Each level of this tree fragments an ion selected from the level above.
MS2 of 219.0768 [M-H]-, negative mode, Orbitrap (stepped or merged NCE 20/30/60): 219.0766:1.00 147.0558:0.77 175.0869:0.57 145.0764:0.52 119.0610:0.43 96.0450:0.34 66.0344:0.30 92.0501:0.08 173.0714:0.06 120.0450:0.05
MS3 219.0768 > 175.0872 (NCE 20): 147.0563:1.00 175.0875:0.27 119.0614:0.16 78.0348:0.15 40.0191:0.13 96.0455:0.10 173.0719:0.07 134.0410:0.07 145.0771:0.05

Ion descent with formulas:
C11H11N2O3- -(CO2)-> C10H11N2O-
1. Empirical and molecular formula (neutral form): C11H12N2O3
2. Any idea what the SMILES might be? O=C(O)C1CCCN1C(=O)c1ccncc1
